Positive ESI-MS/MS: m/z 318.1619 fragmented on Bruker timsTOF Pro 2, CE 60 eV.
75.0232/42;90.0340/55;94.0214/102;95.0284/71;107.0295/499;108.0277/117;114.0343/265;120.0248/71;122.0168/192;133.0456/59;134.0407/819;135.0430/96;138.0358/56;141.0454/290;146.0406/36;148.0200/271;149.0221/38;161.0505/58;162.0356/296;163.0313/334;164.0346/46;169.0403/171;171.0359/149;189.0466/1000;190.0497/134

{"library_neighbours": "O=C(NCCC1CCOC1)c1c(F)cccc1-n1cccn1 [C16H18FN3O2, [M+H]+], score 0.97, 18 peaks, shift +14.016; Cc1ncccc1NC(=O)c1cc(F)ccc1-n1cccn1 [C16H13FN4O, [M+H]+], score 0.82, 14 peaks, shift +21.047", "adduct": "[M+H]+", "candidate_formulas": "C9H22ClF2N7O (+1.2 ppm), C17H20FN3O2 (+2.1 ppm), C17H23N3OS (-4.9 ppm), C10H25F2N5S2 (+8.4 ppm); 29 CHNOPSFCl formulas within 10 ppm", "formula": "C17H20FN3O2", "smiles": "CC1(C)CC(NC(=O)c2c(F)cccc2-n2cccn2)CCO1"}
